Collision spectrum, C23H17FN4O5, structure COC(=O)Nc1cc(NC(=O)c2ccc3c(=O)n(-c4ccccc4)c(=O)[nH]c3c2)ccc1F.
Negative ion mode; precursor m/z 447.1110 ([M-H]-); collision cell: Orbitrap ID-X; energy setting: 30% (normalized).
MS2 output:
415.085:100%;
311.133:22%;
237.066:10%;
253.042:7%;
447.108:6%
